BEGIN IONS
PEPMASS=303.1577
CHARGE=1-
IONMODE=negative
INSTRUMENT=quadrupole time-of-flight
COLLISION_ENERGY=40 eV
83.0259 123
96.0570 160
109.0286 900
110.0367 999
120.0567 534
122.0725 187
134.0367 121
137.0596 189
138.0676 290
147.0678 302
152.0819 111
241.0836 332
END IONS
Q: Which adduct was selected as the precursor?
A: [M-H]-
Q: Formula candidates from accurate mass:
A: C14H20N6O2 (+0.7 ppm), C9H20F4N6O (+4.9 ppm), C15H29O2PS (+7.9 ppm), C14H22F6 (+7.9 ppm); 23 CHNOPSFCl formulas within 10 ppm
Q: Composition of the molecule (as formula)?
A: C14H20N6O2
Q: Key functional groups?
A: methoxy, pyrrolidine
Q: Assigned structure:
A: CCOc1cncc(N2CC(OC)CC2c2nc(C)n[nH]2)n1
